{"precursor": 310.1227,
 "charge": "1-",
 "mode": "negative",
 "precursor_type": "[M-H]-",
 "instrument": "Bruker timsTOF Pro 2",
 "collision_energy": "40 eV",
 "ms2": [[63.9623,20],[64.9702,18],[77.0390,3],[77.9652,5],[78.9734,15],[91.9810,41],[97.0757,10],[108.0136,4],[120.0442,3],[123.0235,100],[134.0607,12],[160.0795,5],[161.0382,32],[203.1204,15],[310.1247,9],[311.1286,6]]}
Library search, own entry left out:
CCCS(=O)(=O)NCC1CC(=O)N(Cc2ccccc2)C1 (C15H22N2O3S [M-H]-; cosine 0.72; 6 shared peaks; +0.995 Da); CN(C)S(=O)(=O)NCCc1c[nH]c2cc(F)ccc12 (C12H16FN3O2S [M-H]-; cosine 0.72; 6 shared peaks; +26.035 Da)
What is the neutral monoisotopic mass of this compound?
311.1304
Q: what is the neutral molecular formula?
C14H21N3O3S
Identify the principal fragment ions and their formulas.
161.0382 C5H9N2O2S-, 123.0235 C2H7N2O2S-, 91.9810 CH2NO2S-
Suggested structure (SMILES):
CN(C)S(=O)(=O)NC1CCCN(C(=O)c2ccccc2)C1
Q: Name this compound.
[(1-benzoylpiperidin-3-yl)sulfamoyl]dimethylamine
